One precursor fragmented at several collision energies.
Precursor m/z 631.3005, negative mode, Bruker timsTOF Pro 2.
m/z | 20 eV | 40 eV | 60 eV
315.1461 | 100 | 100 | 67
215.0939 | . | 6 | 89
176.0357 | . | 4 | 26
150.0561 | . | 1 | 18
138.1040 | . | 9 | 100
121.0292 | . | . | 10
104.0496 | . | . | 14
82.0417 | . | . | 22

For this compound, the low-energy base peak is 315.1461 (C16H19N4O3-) and the high-energy base peak is 138.1040 (C7H12N3-).
adduct	[2M-H]-
formula	C16H20N4O3
smiles	CC(C)Cn1cc(NC(=O)NCc2ccc(C(=O)O)cc2)cn1
name	4-[({[1-(2-methylpropyl)-1H-pyrazol-4-yl]carbamoyl}amino)methyl]benzoic acid
